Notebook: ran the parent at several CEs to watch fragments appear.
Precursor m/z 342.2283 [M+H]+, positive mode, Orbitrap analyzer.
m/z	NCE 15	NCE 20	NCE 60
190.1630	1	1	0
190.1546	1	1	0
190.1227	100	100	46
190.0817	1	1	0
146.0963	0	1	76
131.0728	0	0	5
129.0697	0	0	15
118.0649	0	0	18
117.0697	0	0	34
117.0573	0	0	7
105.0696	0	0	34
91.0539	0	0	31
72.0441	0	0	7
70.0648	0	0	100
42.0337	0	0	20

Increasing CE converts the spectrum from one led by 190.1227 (C12H16NO+) to one led by 70.0648 (C4H8N+).
Which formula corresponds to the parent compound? C19H27N5O
Q: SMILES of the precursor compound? CC(c1nnnn1C1CCCCC1)N1CCOC(c2ccccc2)C1
Any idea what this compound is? 4-[1-(1-cyclohexyl-1H-1,2,3,4-tetrazol-5-yl)ethyl]-2-phenylmorpholine
